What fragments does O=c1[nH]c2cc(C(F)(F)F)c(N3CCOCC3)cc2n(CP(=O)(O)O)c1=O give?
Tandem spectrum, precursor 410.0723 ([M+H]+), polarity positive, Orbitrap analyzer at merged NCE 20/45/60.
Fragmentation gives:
176.0622;11
184.0871;26
204.0572;17
208.0682;16
212.0821;24
216.0572;14
224.0636;28
226.0591;21
228.0747;69
232.0888;11
236.0636;15
252.0946;30
256.0698;20
260.0834;11
272.1013;72
300.0351;31
328.0306;12
346.0409;21
390.0664;11
410.0728;100
